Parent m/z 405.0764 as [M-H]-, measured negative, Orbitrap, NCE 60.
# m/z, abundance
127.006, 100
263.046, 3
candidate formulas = C21H15ClN4O3 (+1.0 ppm), C21H17F3O3S (-3.4 ppm), C15H16ClN8O2P (+3.5 ppm); 112 CHNOPSFCl formulas within 5 ppm
formula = C21H15ClN4O3
precursor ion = C21H14ClN4O3-
smiles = COc1ccc(NC(=O)c2ccc(C#N)cc2)c(C(=O)Nc2ccc(Cl)cn2)c1
